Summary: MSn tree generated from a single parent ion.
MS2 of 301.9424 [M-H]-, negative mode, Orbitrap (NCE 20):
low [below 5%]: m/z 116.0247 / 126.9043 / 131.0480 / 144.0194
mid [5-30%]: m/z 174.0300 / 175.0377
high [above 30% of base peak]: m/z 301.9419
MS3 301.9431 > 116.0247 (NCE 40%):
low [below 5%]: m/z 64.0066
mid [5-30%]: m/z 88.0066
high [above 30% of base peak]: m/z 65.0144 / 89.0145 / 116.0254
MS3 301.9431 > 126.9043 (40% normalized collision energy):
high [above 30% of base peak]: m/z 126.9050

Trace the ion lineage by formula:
C8H5IN3O2- -(C2H3IO2)-> C6H2N3-
C8H5IN3O2- -(C8H5N3O2)-> I-
Anyone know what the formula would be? C8H6IN3O2
State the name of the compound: METHYL 3-IODO-1H-PYRAZOLO[3,4-B]PYRIDINE-5-CARBOXYLATE
Inferred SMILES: COC(=O)c1cnc2n[nH]c(I)c2c1
